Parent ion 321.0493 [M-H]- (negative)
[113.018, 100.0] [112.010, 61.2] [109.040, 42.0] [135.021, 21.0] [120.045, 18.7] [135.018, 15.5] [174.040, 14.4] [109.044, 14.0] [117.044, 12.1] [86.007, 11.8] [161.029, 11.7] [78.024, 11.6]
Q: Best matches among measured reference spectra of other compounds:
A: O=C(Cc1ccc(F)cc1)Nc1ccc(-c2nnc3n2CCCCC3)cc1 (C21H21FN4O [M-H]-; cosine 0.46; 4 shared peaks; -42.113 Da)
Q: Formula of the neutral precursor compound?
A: C13H14N4O2S2
Q: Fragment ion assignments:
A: 113.018 C4H5N2S-, 112.010 C4H4N2S-, 109.040 C5H5N2O-, 86.007 C3H4NS-
Q: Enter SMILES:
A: O=C(Nc1ncc(C)s1)C1CC1C(=O)Nc1ncc(C)s1
Q: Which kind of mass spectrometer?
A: Bruker timsTOF Pro 2
Q: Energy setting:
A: 60 eV
Q: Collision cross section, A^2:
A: 182.7
